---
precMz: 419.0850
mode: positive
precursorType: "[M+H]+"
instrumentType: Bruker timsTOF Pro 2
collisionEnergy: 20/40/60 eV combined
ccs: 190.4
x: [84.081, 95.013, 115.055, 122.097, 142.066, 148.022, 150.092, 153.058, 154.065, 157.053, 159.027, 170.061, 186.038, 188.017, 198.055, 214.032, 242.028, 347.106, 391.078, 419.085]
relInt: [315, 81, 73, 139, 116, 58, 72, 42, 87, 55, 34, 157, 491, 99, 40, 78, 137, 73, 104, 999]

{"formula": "C18H18N4O4S2", "smiles": "O=C(Nc1ccc(-c2csnn2)cc1)c1ccc(S(=O)(=O)N2CCCCC2)o1"}
